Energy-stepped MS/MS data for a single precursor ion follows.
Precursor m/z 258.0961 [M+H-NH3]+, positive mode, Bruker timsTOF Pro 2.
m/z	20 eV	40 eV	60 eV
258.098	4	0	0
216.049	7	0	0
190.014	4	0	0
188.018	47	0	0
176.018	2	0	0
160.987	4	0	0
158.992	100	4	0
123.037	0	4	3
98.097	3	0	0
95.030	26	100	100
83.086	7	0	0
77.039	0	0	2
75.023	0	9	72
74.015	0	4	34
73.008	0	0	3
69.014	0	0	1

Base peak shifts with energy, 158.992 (C6H4FO2S+) first, then 95.030 (C6H4F+) at the top of the ramp.
Elemental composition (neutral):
C12H19FN2O2S
Resolved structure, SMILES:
c1c(F)cccc1S(=O)(=O)NCC(N)(CC)CC
